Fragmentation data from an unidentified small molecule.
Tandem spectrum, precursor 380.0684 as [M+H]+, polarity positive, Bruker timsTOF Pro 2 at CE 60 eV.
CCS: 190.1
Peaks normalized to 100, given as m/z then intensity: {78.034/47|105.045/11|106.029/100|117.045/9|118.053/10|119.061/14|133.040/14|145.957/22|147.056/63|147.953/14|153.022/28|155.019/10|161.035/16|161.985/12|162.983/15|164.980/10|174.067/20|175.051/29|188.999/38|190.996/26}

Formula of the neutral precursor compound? C16H15Cl2N5O2. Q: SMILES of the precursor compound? Cc1cc(C(=O)NCCNc2ncc(Cl)cc2Cl)c2c(C)noc2n1. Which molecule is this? N-{2-[(3,5-dichloropyridin-2-yl)amino]ethyl}-3,6-dimethyl-[1,2]oxazolo[5,4-b]pyridine-4-carboxamide.
